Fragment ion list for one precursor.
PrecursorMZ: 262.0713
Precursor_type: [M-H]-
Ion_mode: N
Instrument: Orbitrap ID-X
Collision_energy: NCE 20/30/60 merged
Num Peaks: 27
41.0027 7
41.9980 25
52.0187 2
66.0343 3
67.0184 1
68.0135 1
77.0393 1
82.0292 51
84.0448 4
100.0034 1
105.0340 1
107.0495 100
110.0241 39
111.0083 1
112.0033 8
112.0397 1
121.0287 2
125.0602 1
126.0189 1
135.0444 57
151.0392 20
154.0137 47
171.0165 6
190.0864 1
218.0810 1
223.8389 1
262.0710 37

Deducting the [M-H]- adduct from the precursor gives 262.0713 + 1.0073 = 263.0786 Da.
Candidates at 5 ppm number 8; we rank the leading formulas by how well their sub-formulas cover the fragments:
C11H15F2NO2S -2.2 ppm, 100%
C13H13NO5 -3.0 ppm, 100%
C7H14N5O4P +0.9 ppm, 98%
C8H14ClN5O3 +0.2 ppm, 86%
C14H14FNOS +2.1 ppm, 51%
Equal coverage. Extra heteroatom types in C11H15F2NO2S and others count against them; C13H13NO5 stands (-3.0 ppm, RDBE 8).
Working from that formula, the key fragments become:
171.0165 C6H5NO5-, loss of C7H7
154.0137 C6H4NO4-, loss of C7H8O
135.0444 C8H7O2-, loss of C5H5NO3
112.0033 C4H2NO3-, loss of C9H10O2
110.0241 C5H4NO2-, loss of C8H8O3
107.0495 C7H7O-, loss of C6H5NO4
82.0292 C4H4NO-, loss of C9H8O4
41.9980 CNO-, loss of C12H12O4; cyanate
41.0027 C2HO-, loss of C11H11NO4
Portions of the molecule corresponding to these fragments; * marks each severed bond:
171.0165 *OC(=O)N1C(=O)CCC1C(=O)O
154.0137 *C(=O)N1C(=O)CCC1C(=O)O
135.0444 *C(=O)OCc1ccccc1
107.0495 *OCc1ccccc1
Confirmed: O=C(O)C1CCC(=O)N1C(=O)OCc1ccccc1 (C13H13NO5).
Positional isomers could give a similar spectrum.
